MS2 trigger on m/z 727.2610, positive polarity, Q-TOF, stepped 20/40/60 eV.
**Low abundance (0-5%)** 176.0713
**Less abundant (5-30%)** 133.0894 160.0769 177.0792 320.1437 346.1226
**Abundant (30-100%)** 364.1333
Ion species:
[2M+H]+
What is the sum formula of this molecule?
C17H21N3O4S
Major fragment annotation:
160.0769 C10H10NO+; 133.0894 C9H11N+
Substructures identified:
carboxylic acid, aniline nitrogen, sulfonamide, benzene ring, imidazole
SMILES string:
CC(C)Cn1cnc(S(=O)(=O)N2CCCc3cc(C(=O)O)ccc32)c1
